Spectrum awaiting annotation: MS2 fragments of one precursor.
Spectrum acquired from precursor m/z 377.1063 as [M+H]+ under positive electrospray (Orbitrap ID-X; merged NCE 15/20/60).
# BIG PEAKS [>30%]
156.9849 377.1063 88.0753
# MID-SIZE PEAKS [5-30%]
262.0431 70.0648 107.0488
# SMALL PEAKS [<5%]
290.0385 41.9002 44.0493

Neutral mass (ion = [M+H]+): 377.1063 - 1.0073 = 376.0990 Da.
Of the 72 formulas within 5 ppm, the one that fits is C19H18ClFN2O3 (+0.1 ppm, RDBE 11).
Fragment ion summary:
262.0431 C14H10ClFNO+, loss of C5H9NO2
156.9849 C7H3ClFO+, loss of C12H16N2O2
88.0753 C4H10NO+, loss of C15H9ClFNO2
70.0648 C4H8N+, loss of C15H11ClFNO3
Each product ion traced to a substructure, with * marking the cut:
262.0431 *Cc1ccc(NC(=O)c2ccc(F)cc2Cl)cc1
156.9849 *C(=O)c1ccc(F)cc1Cl
88.0753 *N1CCOCC1
Conclusion: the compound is O=C(Nc1ccc(CC(=O)N2CCOCC2)cc1)c1ccc(F)cc1Cl, formula C19H18ClFN2O3.
